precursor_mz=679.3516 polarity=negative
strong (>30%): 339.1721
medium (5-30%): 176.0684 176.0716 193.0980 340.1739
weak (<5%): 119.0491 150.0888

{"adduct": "[2M-H]-", "formula": "C20H24N2O3", "name": "1-[3-(4-hydroxyphenyl)propyl]-3-(2-phenyloxolan-3-yl)urea", "smiles": "O=C(NCCCc1ccc(O)cc1)NC1CCOC1c1ccccc1", "instrument": "Bruker timsTOF Pro 2", "collision_energy": "40 eV", "ccs": "259.8"}
